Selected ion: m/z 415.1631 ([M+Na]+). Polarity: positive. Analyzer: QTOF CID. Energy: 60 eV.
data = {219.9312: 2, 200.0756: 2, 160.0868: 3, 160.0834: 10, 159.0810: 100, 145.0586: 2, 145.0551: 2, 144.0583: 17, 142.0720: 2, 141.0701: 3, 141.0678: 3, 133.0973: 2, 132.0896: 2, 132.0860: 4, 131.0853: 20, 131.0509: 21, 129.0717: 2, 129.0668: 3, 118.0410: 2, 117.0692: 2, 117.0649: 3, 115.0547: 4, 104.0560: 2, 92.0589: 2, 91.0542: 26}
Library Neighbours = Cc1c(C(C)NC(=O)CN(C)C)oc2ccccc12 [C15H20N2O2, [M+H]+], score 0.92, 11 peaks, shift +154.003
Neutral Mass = 392.1736
Candidate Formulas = C23H24N2O4 (+0.7 ppm), C16H24N8O2S (-1.1 ppm), C15H29ClN6O2S (-5.7 ppm); 110 CHNOPSFCl formulas within 10 ppm
Formula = C23H24N2O4
Smiles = Cc1c(C(C)NC(=O)COc2ccc(N3CCCC3=O)cc2)oc2ccccc12
